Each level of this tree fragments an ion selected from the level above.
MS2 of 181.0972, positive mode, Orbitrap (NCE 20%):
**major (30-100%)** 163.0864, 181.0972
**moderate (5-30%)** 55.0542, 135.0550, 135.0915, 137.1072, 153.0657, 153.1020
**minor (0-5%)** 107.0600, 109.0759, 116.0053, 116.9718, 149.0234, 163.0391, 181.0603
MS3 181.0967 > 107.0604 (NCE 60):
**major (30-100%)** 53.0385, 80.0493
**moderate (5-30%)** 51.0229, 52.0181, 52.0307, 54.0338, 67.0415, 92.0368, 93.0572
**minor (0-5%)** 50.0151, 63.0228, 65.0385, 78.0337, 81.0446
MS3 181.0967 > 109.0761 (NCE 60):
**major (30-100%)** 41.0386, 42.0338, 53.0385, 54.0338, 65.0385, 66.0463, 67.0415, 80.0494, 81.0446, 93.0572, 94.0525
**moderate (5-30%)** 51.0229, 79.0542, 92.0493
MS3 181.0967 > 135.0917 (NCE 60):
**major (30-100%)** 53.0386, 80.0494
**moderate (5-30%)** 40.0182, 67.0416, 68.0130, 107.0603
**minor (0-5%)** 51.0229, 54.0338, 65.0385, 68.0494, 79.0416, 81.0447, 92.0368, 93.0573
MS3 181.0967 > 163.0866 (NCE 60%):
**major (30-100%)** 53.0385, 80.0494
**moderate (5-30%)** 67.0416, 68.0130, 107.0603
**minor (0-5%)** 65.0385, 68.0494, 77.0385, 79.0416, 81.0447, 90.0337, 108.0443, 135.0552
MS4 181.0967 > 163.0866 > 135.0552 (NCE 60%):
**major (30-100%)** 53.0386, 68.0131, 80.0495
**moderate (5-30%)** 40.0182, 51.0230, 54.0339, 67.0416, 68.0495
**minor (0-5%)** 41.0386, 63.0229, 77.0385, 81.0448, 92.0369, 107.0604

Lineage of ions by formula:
C9H13N2O2+ -(C3H6O2)-> C6H7N2+
C9H13N2O2+ -(C3H4O2)-> C6H9N2+
C9H13N2O2+ -(CH2O2)-> C8H11N2+
C9H13N2O2+ -(H2O)-> C9H11N2O+ -(C2H4)-> C7H7N2O+
Which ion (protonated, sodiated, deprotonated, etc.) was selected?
[M+H]+
Which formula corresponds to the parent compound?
C9H12N2O2
State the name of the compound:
3-cyclopropyl-1-ethyl-1H-pyrazole-4-carboxylic acid
Canonical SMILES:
C1CC1c1nn(CC)cc1C(=O)O
